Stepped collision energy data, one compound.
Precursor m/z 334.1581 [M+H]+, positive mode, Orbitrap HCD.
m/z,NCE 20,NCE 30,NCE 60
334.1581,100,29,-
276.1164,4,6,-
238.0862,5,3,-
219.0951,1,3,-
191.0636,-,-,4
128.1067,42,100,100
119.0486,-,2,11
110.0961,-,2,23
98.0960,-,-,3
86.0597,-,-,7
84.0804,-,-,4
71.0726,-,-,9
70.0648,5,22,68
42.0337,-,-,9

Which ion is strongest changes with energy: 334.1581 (C17H24N3O2S+) at the low end, 128.1067 (C7H14NO+) at the high end.
Q: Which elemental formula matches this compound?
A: C17H23N3O2S
Q: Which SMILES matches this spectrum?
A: CC1CN(CC(=O)Nc2sc3c(c2C#N)CCCC3)CC(C)O1
